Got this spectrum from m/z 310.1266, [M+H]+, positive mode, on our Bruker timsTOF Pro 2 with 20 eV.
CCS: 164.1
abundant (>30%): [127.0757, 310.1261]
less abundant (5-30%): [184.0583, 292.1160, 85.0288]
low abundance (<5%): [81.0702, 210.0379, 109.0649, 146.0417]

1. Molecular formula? C13H18F3NO4
2. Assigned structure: OC(=O)C1(C(F)(F)F)CCN(C(=O)CCC2CCCO2)C1
